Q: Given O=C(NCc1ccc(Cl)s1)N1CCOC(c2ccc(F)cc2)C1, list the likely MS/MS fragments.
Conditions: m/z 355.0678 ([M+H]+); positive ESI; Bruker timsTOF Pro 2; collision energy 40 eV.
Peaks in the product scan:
m/z & Relative & assignment \\
70.0289 & 22 & C3H4NO+ \\
72.0446 & 15 & C3H6NO+ \\
109.0450 & 14 & C7H6F+ \\
123.0607 & 11 & C8H8F+ \\
130.9719 & 100 & C5H4ClS+ \\
136.0556 & 10 & C8H7FN+ \\
137.0638 & 15 &  \\
138.0706 & 11 & C8H9FN+ \\
164.0878 & 16 & C10H11FN+ \\
182.0981 & 30 & C10H13FNO+ \\
208.0770 & 24 & C11H11FNO2+ \\
CCS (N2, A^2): 182.8
